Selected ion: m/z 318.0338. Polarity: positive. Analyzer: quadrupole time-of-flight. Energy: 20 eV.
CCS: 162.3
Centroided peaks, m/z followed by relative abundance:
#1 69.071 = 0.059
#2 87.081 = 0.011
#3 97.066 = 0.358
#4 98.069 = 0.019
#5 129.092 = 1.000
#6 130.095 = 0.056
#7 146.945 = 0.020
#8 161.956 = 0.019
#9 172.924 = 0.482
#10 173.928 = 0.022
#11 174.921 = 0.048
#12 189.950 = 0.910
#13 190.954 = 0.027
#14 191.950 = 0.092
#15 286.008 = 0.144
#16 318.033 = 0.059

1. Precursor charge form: [M+H]+
2. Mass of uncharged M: 317.0263
3. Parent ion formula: C12H17BrNO4+
4. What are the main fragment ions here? 286.008 C11H13BrNO3+; 189.950 C5H5BrNO2+; 172.924 C5H2BrO2+; 129.092 C7H13O2+; 97.066 C6H9O+
5. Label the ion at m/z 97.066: C6H9O+
6. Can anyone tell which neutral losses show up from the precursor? CH4O (methanol) to 286.008
7. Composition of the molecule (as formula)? C12H16BrNO4
8. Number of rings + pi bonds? 5
9. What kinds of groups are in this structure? ester; amide; methoxy; furan; aryl bromide
10. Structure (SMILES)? COC(=O)CCC(C)(C)NC(=O)c1coc(Br)c1
11. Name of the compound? methyl 4-[(5-bromofuran-3-yl)formamido]-4-methylpentanoate
